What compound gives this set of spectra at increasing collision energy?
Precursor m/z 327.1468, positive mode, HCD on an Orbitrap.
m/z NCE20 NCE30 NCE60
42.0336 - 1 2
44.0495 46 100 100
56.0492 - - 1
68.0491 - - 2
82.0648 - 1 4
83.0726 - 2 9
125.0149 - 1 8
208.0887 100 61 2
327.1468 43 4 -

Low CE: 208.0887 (C12H15ClN+) most intense. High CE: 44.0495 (C2H6N+) most intense.
ADDUCT	[M+H]+
FORMULA	C16H23ClN2O3
SMILES	COC(=O)NCCOC(c1cccc(Cl)c1)C1CCCNC1
